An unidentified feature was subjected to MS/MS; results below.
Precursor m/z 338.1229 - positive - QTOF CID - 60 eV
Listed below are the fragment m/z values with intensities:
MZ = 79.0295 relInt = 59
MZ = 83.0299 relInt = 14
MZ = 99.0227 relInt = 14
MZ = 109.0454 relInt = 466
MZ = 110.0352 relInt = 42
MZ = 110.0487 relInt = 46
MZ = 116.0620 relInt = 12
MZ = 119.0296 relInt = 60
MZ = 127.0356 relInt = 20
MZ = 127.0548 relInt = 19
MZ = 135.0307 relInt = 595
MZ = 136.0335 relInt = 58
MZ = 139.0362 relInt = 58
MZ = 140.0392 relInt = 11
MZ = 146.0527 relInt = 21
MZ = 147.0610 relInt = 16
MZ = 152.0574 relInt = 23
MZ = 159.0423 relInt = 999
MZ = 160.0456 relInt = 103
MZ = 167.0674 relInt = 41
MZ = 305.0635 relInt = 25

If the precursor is [M+H]+, then M = 338.1229 - 1.0073 = 337.1156 Da.
Mass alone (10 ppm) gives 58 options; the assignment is C15H14F3N5O, error +1.7 ppm, RDBE 10.
Given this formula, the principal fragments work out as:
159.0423 C8H6F3+, loss of C7H9N5O
135.0307 C5H3N4O+, loss of C10H12F3N
109.0454 C7H6F+, loss of C8H9F2N5O
Formula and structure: C15H14F3N5O; CC(CNc1nc(=O)c2cn[nH]c2[nH]1)c1ccc(C(F)(F)F)cc1
